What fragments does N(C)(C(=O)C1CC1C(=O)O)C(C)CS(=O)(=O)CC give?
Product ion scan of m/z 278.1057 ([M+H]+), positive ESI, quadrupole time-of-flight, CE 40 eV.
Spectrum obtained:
72.0815 44 C4H10N+
77.0064 17 C2H5OS+
79.0220 13 C2H7OS+
81.0013 22 CH5O2S+
85.0293 52 C4H5O2+
95.0137 18 C5H3O2+
109.0323 47 C3H9O2S+
113.0240 99 C5H5O3+
126.0554 42 C6H8NO2+
140.1072 27 C8H14NO+
166.0896 100 C6H16NO2S+
184.0972 88 C9H14NO3+
